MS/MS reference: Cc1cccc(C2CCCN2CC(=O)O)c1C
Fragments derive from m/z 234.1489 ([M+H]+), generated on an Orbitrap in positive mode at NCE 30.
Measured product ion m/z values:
105.0696/0.03 [C8H9+], 117.0696/0.04 [C9H9+], 119.0852/0.02 [C9H11+], 131.0853/0.08 [C10H11+], 144.0932/0.08 [C11H12+], 159.1167/1.00 [C12H15+]
